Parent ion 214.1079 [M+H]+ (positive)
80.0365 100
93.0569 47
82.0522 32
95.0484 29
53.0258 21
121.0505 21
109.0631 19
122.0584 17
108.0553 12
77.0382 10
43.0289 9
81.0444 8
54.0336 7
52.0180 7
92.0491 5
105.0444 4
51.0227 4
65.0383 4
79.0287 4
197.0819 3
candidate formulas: C7H16FNO5 (-2.9 ppm), C8H17F2NOS (+3.4 ppm), C11H11N5 (-3.9 ppm); 4 CHNOPSFCl formulas within 5 ppm
formula: C11H11N5
class: Pyridines and derivatives / Aminopyridines and derivatives
name: phenazopyridine
smiles: Nc1ccc(N=Nc2ccccc2)c(N)n1
instrument: Orbitrap ID-X
collision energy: NCE 60
